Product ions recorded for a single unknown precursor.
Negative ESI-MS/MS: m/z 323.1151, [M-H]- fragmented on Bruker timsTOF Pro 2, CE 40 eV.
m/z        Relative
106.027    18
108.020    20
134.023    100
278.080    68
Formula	C17H16N4O3
Name	N-[4-(2-hydroxyethoxy)phenyl]-4-(4H-1,2,4-triazol-4-yl)benzamide
Smiles	O=C(Nc1ccc(OCCO)cc1)c1ccc(-n2cnnc2)cc1
